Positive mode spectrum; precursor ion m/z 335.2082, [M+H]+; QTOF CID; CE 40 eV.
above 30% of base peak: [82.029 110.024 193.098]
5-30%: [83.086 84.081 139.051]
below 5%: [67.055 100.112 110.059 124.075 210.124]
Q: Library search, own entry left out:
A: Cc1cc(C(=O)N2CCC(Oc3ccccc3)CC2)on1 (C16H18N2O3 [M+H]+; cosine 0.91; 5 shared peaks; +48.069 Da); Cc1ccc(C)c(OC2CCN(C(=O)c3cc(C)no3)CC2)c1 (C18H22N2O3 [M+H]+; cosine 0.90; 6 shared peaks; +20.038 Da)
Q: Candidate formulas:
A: C17H26N4O3 (+1.3 ppm), C15H23FN8 (-6.1 ppm), C17H29ClF2N2 (+6.6 ppm), C13H22N10O (+9.3 ppm); 20 CHNOPSFCl formulas within 10 ppm
Q: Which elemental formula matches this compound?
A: C17H26N4O3
Q: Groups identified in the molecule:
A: amide; urea; piperidine
Q: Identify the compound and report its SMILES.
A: Cc1cc(C(=O)N2CCC(NC(=O)NC3CCCCC3)CC2)on1
